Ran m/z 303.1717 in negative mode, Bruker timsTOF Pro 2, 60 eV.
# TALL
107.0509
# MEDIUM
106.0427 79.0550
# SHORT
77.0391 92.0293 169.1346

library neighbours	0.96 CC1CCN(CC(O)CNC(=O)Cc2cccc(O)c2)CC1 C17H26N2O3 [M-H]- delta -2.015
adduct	[M-H]-
neutral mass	304.1787
candidate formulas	C17H24N2O3 (+0.9 ppm), C11H25N6O2P (+4.3 ppm), C17H27ClF2 (+6.7 ppm); 15 CHNOPSFCl formulas within 10 ppm
formula	C17H24N2O3
fragments	107.0509 C7H7O-; 106.0427 C7H6O-; 79.0550 C6H7-; 77.0391 C6H5-
smiles	O=C(Cc1cccc(O)c1)NCCNC(=O)CC1CCCC1
name	N-[2-(2-cyclopentylacetamido)ethyl]-2-(3-hydroxyphenyl)acetamide
